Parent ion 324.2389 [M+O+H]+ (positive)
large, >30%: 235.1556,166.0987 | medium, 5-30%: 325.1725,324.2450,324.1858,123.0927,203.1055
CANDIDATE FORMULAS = C16H29N5O (-1.6 ppm), C14H34N3O2P (-7.0 ppm), C16H34FNOS (+7.1 ppm), C15H34ClN3O (-7.6 ppm); 6 CHNOPSFCl formulas within 10 ppm
FORMULA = C16H29N5O
FRAGMENTS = 235.1556 C12H19N4O+; 166.0987 C8H12N3O+; 123.0927 C7H11N2+
RDBE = 5
SMILES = CCN(CC)C1CCN(C(=O)NCc2ccn(C(C)C)n2)C1
INSTRUMENT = Bruker timsTOF Pro 2
COLLISION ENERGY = 20 eV
CCS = 180.6
